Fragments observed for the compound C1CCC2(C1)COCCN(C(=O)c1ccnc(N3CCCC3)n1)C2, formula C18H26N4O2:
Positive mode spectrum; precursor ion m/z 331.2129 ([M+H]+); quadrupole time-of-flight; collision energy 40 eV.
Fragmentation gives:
148.087 100 C8H10N3+
219.125 50 C11H15N4O+
331.214 24 C18H27N4O2+
194.093 18 C9H12N3O2+
150.103 11 C8H12N3+
106.040 10 C5H4N3+
175.099 9 C9H11N4+
95.086 8 C7H11+
237.136 8 C11H17N4O2+
138.128 4 C9H16N+
94.040 3 C4H4N3+
CCS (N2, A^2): 184.2
